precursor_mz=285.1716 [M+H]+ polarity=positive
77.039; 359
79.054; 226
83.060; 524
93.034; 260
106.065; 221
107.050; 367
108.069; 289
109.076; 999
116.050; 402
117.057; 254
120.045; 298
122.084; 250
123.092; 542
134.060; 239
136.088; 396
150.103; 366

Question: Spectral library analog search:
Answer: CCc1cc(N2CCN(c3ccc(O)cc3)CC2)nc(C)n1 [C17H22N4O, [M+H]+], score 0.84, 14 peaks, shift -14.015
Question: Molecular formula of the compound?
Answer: C16H20N4O
Question: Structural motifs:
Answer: phenol; aniline nitrogen; benzene ring; piperazine; pyrimidine
Question: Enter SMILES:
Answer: Cc1cc(N2CCN(c3ccc(O)cc3)CC2)nc(C)n1
Question: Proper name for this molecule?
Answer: 4-[4-(2,6-dimethylpyrimidin-4-yl)piperazin-1-yl]phenol
Question: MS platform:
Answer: Bruker timsTOF Pro 2
Question: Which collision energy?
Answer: 60 eV
Question: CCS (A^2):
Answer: 174.0
